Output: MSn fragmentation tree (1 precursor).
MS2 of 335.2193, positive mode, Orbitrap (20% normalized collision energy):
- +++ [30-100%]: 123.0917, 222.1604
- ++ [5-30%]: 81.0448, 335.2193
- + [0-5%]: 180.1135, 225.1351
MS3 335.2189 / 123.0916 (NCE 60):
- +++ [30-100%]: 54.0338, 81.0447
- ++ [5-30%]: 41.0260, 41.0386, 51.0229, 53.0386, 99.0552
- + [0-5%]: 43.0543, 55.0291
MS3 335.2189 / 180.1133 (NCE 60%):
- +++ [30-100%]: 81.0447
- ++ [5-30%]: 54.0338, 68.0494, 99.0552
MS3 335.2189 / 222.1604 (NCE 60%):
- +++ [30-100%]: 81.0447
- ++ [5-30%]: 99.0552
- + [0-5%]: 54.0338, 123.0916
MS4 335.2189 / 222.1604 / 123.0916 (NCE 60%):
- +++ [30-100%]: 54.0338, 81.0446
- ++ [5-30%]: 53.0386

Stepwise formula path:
C16H27N6O2+, minus C9H16N4O2 gives C7H11N2+
C16H27N6O2+, minus C7H13N3O gives C9H14N3O+
C16H27N6O2+, minus C4H7N3O gives C12H20N3O+, minus C5H9NO gives C7H11N2+
Adduct	[M+H]+
Formula	C16H26N6O2
Smiles	CCn1c(C2CC(OC)CN2Cc2ccnn2C(C)C)n[nH]c1=O
